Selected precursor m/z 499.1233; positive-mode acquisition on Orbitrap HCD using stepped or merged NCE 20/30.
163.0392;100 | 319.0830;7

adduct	[M+H-H2O]+
formula	C25H24O12
fragments	163.0392 C9H7O3+
diagnostic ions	163.0392 = caffeoyl acylium
rdbe	14
class	Alcohols and polyols
np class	Shikimates and Phenylpropanoids; Phenylpropanoids (C6-C3)
smiles	O=C(C=Cc1ccc(O)c(O)c1)OC1CC(O)(C(=O)O)CC(OC(=O)C=Cc2ccc(O)c(O)c2)C1O
name	Dicaffeoylquinic acid
reported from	Ipomoea batatas, Solidago canadensis, among others
